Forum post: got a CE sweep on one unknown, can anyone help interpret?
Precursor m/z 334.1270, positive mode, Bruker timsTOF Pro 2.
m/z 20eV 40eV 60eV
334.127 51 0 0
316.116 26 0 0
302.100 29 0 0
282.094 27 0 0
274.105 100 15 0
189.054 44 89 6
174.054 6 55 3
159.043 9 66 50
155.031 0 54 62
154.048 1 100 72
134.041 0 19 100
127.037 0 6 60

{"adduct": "[M+H]+", "fragments": "316.116 C15H17F3NO3+, 302.100 C14H15F3NO3+, 274.105 C13H15F3NO2+, 189.054 C11H9O3+, 174.054 C8H7F3N+, 159.043 C8H6F3+", "formula": "C15H18F3NO4", "smiles": "COC(C(=O)NC1CCOCC1O)c1ccccc1C(F)(F)F"}
